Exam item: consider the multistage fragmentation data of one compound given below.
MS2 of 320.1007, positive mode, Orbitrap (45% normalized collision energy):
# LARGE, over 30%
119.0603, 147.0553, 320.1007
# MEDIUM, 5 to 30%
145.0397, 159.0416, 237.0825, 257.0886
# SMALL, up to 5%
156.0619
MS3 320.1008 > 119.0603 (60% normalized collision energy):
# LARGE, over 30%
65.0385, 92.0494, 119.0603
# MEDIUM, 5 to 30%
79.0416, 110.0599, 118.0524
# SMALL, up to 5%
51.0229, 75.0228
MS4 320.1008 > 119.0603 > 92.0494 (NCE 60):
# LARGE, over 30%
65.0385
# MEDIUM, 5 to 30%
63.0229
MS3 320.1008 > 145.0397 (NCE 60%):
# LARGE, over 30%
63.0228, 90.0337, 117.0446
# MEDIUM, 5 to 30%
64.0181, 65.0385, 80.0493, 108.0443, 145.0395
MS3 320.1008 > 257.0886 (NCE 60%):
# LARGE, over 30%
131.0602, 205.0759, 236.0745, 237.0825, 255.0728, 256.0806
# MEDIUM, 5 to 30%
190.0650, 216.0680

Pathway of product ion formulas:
C16H13F3N3O+ -(C9H6F3NO)-> C7H7N2+ -(CHN)-> C6H6N+
C16H13F3N3O+ -(C8H8F3N)-> C8H5N2O+
1. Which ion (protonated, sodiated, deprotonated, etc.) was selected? [M+H]+
2. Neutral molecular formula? C16H12F3N3O
3. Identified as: N-{[3-(TRIFLUOROMETHYL)PHENYL]METHYL}-1H-PYRROLO[2,3-B]PYRIDINE-3-CARBOXAMIDE
4. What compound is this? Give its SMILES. O=C(NCc1cccc(C(F)(F)F)c1)c1c[nH]c2ncccc12
